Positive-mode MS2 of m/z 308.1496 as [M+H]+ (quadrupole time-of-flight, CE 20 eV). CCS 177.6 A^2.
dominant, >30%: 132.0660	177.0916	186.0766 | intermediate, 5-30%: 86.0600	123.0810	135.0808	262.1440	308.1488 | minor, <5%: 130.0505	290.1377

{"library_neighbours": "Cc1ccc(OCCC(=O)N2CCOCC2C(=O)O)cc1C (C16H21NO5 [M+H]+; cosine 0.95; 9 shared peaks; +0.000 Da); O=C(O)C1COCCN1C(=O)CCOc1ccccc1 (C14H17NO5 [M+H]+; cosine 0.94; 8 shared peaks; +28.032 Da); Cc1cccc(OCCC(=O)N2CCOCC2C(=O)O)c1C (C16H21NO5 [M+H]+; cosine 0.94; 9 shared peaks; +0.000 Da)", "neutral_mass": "307.1420", "formula": "C16H21NO5", "fragments": "186.0766 C8H12NO4+; 177.0916 C11H13O2+; 135.0808 C9H11O+; 132.0660 C5H10NO3+; 86.0600 C4H8NO+", "smiles": "Cc1cc(C)cc(OCCC(=O)N2CCOCC2C(=O)O)c1"}
